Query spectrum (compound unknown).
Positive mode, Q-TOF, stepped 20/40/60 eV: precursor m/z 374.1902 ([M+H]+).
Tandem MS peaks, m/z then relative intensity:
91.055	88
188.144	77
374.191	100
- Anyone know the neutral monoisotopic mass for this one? 373.1824
- Report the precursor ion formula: C20H28N3O2S+
- Key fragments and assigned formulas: 188.144 C13H18N+; 91.055 C7H7+
- Fragment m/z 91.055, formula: C7H7+
- Neutral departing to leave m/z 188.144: C7H10N2O2S
- Informative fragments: 91.055 = benzyl/tropylium
- Candidate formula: C20H27N3O2S
- rdbe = 9
- Anyone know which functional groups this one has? tertiary amine; sulfonamide; benzene ring; pyridine; piperidine
- Output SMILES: Cc1ccncc1S(=O)(=O)N(C)C1CCN(Cc2ccccc2)C(C)C1
- Identified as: N-(1-benzyl-2-methylpiperidin-4-yl)-N,4-dimethylpyridine-3-sulfonamide
